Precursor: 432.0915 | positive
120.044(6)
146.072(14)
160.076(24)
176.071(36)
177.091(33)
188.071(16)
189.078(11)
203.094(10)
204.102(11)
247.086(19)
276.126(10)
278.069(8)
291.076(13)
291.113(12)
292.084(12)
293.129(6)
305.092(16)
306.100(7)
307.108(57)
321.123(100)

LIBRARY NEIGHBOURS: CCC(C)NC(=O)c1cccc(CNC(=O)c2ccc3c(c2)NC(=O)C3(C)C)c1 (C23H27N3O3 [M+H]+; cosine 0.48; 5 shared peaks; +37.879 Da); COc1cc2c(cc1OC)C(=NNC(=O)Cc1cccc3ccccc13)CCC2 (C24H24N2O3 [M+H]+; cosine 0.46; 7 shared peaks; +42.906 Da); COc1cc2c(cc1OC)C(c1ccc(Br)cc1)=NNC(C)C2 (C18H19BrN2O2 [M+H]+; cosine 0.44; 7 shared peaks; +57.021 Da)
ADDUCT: [M+H]+
NEUTRAL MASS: 431.0845
FORMULA: C20H22BrN3O3
FRAGMENTS: 321.123 C19H17N2O3+, 307.108 C18H15N2O3+, 176.071 C10H10NO2+
SMILES: C1c2cc(OC)c(OC)cc2C(c2ccc(Br)cc2)=NN(C(=O)NC)C1C
INSTRUMENT: Orbitrap ID-X
COLLISION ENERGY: 60% (normalized)
